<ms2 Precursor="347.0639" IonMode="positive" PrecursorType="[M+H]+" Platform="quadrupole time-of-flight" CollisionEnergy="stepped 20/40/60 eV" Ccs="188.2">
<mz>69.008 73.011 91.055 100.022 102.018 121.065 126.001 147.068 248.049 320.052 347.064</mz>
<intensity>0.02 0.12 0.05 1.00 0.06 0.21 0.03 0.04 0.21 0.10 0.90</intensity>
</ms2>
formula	C15H14N4O2S2
smiles	COc1cccc(Cc2nnc(NC(=O)c3scnc3C)s2)c1
name	N-{5-[(3-methoxyphenyl)methyl]-1,3,4-thiadiazol-2-yl}-4-methyl-1,3-thiazole-5-carboxamide
